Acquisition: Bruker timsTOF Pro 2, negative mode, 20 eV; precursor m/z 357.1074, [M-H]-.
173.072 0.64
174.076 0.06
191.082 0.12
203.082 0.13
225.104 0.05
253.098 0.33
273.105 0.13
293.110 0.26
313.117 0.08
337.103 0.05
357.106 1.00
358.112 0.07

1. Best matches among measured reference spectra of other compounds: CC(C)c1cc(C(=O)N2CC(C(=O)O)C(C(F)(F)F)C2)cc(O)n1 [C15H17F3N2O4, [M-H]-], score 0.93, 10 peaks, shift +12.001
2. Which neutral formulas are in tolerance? C16H17F3N2O4 (+1.8 ppm), C18H24ClFO2S (-6.4 ppm), C23H19O2P (+6.7 ppm), C13H17F2N6O2P (+7.8 ppm), C8H18F4N4O7 (+9.8 ppm); 103 CHNOPSFCl formulas within 10 ppm
3. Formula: C16H17F3N2O4
4. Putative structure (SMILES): CC(=O)NCc1ccc(C(=O)N2CC(C(=O)O)C(C(F)(F)F)C2)cc1
